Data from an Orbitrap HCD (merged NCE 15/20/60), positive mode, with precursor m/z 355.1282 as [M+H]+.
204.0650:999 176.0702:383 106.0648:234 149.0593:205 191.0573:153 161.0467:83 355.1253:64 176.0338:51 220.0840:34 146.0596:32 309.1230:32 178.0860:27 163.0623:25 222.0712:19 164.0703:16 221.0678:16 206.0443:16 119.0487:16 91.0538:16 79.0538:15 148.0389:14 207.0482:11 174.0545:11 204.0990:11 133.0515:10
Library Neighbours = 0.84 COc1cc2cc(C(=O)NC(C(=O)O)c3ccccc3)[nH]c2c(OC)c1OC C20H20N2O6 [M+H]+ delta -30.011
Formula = C19H18N2O5
Smiles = C(=O)(O)C(NC(=O)c1cc2c(OC)ccc(OC)c2[nH]1)c1ccccc1
